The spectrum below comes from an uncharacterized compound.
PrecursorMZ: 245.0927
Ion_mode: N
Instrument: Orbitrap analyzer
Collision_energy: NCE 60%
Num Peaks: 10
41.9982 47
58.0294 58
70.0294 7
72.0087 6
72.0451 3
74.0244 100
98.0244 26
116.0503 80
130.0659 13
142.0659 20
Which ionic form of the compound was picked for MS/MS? [M-H]-. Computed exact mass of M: 246.1004. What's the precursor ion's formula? C13H13N2O3-. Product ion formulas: 142.0659 C10H8N-, 130.0659 C9H8N-, 116.0503 C8H6N-, 98.0244 C4H4NO2-, 74.0244 C2H4NO2-, 70.0294 C3H4NO-, 58.0294 C2H4NO-, 41.9982 CNO-. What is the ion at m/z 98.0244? C4H4NO2-. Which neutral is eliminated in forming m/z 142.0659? C3H5NO3. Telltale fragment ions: 74.0244 = glycinate, 41.9982 = cyanate. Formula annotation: C13H14N2O3. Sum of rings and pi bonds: 8. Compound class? Amino acids, peptides, and analogues. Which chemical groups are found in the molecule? carboxylic acid; amide; benzene ring; indole. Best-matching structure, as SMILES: CC(=O)NC(Cc1c[nH]c2ccccc12)C(=O)O. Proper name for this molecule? N-Acetyl-DL-tryptophan.
